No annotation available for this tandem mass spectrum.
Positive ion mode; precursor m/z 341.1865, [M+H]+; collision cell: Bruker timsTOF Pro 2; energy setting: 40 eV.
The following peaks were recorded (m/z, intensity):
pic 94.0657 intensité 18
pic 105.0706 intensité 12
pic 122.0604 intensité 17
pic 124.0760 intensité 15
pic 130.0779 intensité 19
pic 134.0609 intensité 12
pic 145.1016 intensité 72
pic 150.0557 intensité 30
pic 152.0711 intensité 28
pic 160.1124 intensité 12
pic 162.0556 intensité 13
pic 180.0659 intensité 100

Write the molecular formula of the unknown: C20H24N2O3. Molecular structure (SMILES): Cc1cc(C)c2c(c1)CCN(C(=O)c1coc(C3CCOCC3)n1)C2.
